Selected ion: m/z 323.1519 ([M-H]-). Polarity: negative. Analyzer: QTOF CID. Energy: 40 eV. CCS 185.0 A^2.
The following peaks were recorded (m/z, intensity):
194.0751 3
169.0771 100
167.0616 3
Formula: C18H20N4O2
Smiles: Cc1nc(-c2ccccc2)ncc1C(=O)NC1CCN(C)C(=O)C1
